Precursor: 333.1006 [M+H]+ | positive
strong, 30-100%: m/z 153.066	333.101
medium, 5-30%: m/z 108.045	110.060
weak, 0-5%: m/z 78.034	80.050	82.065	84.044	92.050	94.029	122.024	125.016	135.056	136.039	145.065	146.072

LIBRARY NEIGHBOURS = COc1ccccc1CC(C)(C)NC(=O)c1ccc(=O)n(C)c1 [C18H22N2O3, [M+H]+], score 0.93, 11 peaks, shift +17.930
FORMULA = C17H17ClN2O3
PRECURSOR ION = C17H18ClN2O3+
SMILES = Cn1cc(C(=O)NC2CCCOc3cc(Cl)ccc32)ccc1=O
NAME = N-(8-chloro-2,3,4,5-tetrahydro-1-benzoxepin-5-yl)-1-methyl-6-oxo-1,6-dihydropyridine-3-carboxamide
INSTRUMENT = Bruker timsTOF Pro 2
COLLISION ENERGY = stepped 20/40/60 eV
CCS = 186.6
